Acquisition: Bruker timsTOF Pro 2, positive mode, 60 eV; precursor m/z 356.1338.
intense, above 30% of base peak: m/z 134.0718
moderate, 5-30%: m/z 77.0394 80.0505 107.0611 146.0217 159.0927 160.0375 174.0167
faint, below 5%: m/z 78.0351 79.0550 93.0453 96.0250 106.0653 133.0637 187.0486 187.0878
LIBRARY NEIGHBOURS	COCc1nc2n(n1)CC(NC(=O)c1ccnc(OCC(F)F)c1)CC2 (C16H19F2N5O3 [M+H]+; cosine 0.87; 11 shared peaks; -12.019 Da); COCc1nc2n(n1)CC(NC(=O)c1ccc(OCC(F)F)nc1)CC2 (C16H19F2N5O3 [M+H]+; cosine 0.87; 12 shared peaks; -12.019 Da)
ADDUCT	[M+H]+
FORMULA	C15H16F3N5O2
PRECURSOR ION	C15H17F3N5O2+
NAME	N-[2-(methoxymethyl)-5H,6H,7H,8H-[1,2,4]triazolo[1,5-a]pyridin-6-yl]-2-(trifluoromethyl)pyridine-3-carboxamide
SMILES	COCc1nc2n(n1)CC(NC(=O)c1cccnc1C(F)(F)F)CC2
